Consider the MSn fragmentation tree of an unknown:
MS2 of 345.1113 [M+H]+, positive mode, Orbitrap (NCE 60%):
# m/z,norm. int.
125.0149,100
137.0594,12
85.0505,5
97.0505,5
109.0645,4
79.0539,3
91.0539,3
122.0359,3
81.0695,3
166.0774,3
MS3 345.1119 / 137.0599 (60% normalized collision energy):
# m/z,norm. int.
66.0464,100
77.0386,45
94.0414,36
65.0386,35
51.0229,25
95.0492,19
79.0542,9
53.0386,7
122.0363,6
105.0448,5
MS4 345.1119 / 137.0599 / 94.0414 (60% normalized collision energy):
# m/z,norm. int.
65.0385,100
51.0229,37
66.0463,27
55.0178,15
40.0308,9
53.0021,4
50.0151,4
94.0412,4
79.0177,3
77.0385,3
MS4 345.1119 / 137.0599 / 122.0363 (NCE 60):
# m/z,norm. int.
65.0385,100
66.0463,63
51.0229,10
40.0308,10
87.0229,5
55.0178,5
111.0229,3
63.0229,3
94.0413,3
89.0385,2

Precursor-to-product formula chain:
C17H18ClN4O2+, minus C9H9ClN4 gives C8H9O2+, minus C2H3O gives C6H6O+
C17H18ClN4O2+, minus C9H9ClN4 gives C8H9O2+, minus CH3 gives C7H6O2+
FORMULA	C17H17ClN4O2
SMILES	COc1cccc(CNc2ncn[nH]2)c1OCc1ccc(Cl)cc1
